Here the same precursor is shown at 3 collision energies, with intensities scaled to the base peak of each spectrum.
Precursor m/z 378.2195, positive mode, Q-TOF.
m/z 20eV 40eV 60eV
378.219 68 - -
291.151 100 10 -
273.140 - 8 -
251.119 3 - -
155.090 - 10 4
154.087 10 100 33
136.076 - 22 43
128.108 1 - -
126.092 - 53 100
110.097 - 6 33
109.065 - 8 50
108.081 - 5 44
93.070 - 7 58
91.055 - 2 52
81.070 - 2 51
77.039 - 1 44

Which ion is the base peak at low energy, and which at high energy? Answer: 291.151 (C16H20FN2O2+) and 126.092 (C7H12NO+), respectively.
- Adduct: [M+H]+
- Label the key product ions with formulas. 291.151 C16H20FN2O2+; 136.076 C8H10NO+; 126.092 C7H12NO+; 110.097 C7H12N+; 109.065 C7H9O+; 108.081 C7H10N+; 93.070 C7H9+; 91.055 C7H7+
- Anyone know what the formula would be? C20H28FN3O3
- Candidate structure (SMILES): O=C(NCC(c1ccc(F)cc1)N1CCOCC1)N1CCC2CCC(O)C21
